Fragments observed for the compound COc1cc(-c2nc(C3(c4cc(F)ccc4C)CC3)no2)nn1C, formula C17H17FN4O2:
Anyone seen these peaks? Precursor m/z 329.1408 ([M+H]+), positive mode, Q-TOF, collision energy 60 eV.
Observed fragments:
mz | 147.060 | 146.054 | 139.051 | 134.053 | 133.046 | 128.063 | 127.055 | 124.027 | 109.046 | 96.031 | 83.030 | 81.046
rel_int | 4 | 5 | 100 | 17 | 20 | 8 | 6 | 70 | 65 | 21 | 7 | 4
assignment | C10H8F+ | - | - | C9H7F+ | C9H6F+ | - | - | - | C7H6F+ | C4H4N2O+ | - | -
CCS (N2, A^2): 176.0
